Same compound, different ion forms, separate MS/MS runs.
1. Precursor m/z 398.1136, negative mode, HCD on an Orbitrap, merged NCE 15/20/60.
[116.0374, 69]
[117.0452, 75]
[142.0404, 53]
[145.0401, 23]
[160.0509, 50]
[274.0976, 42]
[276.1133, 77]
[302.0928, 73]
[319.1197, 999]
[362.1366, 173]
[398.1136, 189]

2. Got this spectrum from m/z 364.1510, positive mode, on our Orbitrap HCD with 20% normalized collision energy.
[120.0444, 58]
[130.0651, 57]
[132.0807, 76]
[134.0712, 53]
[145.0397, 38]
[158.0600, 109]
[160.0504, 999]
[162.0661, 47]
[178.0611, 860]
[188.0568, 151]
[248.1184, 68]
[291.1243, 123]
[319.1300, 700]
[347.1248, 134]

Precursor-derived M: 363.1442 from 398.1136 as [M+Cl]-; 363.1437 from 364.1510 as [M+H]+.
State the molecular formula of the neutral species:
C18H17N7O2
Label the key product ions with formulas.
from the [M+H]+ precursor, 347.1248 C18H15N6O2+; 319.1300 C17H15N6O+; 188.0568 C8H6N5O+; 158.0600 C10H8NO+; 132.0807 C9H10N+
Putative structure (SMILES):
NC(=O)C1Cc2ccccc2CN1C(=O)c1cccc(-n2nnnc2N)c1
